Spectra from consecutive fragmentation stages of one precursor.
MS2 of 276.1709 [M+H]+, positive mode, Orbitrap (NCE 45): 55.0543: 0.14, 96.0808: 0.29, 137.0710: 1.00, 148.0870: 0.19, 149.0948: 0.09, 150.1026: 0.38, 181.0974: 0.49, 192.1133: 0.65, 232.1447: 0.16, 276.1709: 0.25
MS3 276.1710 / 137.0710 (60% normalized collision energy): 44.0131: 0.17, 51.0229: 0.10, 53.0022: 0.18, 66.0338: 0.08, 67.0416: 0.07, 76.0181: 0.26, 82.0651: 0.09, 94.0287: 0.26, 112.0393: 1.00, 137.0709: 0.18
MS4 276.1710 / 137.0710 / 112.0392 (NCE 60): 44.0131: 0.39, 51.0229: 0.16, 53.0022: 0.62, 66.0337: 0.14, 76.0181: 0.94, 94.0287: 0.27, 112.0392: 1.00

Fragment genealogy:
C15H22N3O2+, minus C8H13NO gives C7H9N2O+
Formula	C15H21N3O2
Smiles	CN(C(=O)CC1CC1)c1ccc(N2CCOCC2)nc1
